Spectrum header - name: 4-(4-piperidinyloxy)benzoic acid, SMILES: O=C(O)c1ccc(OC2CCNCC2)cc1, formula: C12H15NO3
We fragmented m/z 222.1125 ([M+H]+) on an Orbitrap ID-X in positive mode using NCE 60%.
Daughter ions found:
# High [>30%]
56.0492 [C3H6N+]	55.0540 [C4H7+]
# Mid [5-30%]
84.0804 [C5H10N+]	42.0337 [C2H4N+]	67.0539 [C5H7+]
# Low [<5%]
82.0648 [C5H8N+]	69.0570 [C4H7N+]
